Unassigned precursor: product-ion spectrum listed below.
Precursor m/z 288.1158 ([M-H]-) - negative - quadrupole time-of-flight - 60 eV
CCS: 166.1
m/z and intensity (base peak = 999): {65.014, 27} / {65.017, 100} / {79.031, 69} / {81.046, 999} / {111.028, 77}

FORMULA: C15H16FN3O2
GROUPS: amide, benzene ring, pyrazole, aryl fluoride
NAME: N-(8-fluoro-2,3,4,5-tetrahydro-1-benzoxepin-5-yl)-2-(1H-pyrazol-5-yl)acetamide
SMILES: C(C(=O)NC1CCCOc2cc(F)ccc21)c1ccn[nH]1
